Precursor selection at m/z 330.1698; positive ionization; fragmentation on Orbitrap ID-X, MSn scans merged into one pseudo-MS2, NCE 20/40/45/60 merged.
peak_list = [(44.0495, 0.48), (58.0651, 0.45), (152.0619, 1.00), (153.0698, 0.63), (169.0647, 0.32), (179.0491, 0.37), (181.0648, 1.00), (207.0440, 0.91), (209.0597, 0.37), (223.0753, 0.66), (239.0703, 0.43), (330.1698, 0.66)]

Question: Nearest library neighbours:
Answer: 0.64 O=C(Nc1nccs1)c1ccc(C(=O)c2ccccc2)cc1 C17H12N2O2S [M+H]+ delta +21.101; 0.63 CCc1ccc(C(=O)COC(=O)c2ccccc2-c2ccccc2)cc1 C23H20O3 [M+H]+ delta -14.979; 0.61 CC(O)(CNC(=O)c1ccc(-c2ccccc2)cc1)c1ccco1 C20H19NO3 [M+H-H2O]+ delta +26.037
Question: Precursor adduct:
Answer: [M+H]+
Question: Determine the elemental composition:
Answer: C19H23NO4
Question: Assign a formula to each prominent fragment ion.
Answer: 239.0703 C15H11O3+, 223.0753 C15H11O2+, 209.0597 C14H9O2+, 181.0648 C13H9O+, 169.0647 C12H9O+, 153.0698 C12H9+, 58.0651 C3H8N+, 44.0495 C2H6N+
Question: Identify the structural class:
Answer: Alkaloids and derivatives / Morphinans
Question: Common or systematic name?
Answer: Sinomenine
Question: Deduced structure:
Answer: C1c2ccc(OC)c(O)c2C23CCN(C)C1C2C=C(OC)C(=O)C3
Question: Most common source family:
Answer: Menispermaceae
